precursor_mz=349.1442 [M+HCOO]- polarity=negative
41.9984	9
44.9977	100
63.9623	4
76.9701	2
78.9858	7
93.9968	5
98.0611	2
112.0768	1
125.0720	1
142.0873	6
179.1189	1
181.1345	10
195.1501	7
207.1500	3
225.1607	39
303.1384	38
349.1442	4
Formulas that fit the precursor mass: C13H21F5O2 (-0.6 ppm), C13H24N2O4S (+1.0 ppm), C12H22FN4O2P (-1.5 ppm), C14H20N6S (-3.3 ppm); 15 CHNOPSFCl formulas within 5 ppm
Which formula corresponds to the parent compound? C13H24N2O4S
Ion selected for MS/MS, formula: C14H25N2O6S-
Product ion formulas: 303.1384 C13H23N2O4S-; 225.1607 C12H21N2O2-; 181.1345 C10H17N2O-
Neutral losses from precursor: CH2O2 (formic acid from the adduct) to 303.1384
Can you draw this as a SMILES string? CC1CC(C(=O)NC2CCCN(S(C)(=O)=O)C2)CCO1
What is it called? N-(1-methanesulfonylpiperidin-3-yl)-2-methyloxane-4-carboxamide
Which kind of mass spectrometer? Orbitrap ID-X, MSn scans merged into one pseudo-MS2
Energy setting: merged NCE 15/20/40/60
